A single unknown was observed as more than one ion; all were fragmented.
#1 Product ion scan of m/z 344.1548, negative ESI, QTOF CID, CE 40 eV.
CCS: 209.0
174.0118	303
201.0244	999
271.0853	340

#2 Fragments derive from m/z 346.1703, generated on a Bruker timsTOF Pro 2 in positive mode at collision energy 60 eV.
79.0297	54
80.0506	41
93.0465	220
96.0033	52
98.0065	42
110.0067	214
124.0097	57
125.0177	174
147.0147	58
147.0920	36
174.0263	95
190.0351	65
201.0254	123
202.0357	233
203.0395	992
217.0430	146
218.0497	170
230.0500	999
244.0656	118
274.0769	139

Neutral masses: 345.1621 from 344.1548 as [M-H]-; 345.1630 from 346.1703 as [M+H]+.
Molecular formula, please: C17H23N5OS
Main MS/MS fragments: from the [M+H]+ precursor, 274.0769 C12H12N5OS+; 230.0500 C10H8N5S+; 218.0497 C9H8N5S+; 203.0395 C9H7N4S+; 201.0254 C9H5N4S+
Structural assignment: CCOC(CCNc1ccc2nnc(-c3ccsc3)n2n1)C(C)C
